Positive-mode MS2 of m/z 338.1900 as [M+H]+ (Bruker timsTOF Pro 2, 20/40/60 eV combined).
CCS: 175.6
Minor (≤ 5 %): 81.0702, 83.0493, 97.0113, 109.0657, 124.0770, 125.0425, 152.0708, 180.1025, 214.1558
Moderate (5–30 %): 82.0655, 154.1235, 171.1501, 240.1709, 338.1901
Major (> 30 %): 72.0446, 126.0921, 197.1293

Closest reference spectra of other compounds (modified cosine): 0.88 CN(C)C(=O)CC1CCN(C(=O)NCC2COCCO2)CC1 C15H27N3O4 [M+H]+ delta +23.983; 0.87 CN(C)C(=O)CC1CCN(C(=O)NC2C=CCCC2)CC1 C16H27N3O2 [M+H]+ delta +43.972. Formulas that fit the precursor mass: C17H27N3O2S (+1.0 ppm), C14H28FN3O3S (-2.4 ppm), C15H29FNO4P (+2.7 ppm), C10H24FN9OS (+5.5 ppm); 28 CHNOPSFCl formulas within 10 ppm. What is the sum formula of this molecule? C17H27N3O2S. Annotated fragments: 240.1709 C12H22N3O2+; 197.1293 C10H17N2O2+; 171.1501 C9H19N2O+; 154.1235 C9H16NO+; 126.0921 C7H12NO+; 97.0113 C5H5S+; 82.0655 C5H8N+; 72.0446 C3H6NO+. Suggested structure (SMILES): C1CN(C(=O)NC(C)Cc2cccs2)CCC1CC(=O)N(C)C.
